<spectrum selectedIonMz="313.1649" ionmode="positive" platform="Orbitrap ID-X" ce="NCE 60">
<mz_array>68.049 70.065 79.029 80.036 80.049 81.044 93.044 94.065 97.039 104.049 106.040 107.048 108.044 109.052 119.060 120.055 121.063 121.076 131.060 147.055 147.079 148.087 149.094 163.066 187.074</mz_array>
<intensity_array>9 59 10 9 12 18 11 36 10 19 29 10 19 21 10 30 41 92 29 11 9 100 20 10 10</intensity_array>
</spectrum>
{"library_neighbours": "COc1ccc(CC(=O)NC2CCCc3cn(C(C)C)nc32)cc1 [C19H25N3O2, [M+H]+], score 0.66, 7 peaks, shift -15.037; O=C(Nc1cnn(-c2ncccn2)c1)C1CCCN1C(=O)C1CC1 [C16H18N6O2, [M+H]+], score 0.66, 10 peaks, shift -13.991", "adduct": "[M+H]+", "neutral_mass": "312.1586", "formula": "C17H20N4O2", "fragments": "148.087 C8H10N3+; 121.063 C6H7N3+; 70.065 C4H8N+", "smiles": "CCOc1ccc(NC(=O)c2cncc(N3CCCC3)n2)cc1"}
